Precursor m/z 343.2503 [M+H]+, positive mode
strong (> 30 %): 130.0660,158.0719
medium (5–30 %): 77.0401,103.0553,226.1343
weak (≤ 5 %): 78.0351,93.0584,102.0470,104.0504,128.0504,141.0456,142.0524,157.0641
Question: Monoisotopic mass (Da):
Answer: 342.2420
Question: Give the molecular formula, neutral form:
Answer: C20H30N4O
Question: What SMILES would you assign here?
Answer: CC(C)C(CCO)NCc1cn(C2CCCC2)nc1-c1ccccn1
Question: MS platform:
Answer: Bruker timsTOF Pro 2
Question: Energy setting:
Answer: 60 eV
Question: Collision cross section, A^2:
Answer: 188.7
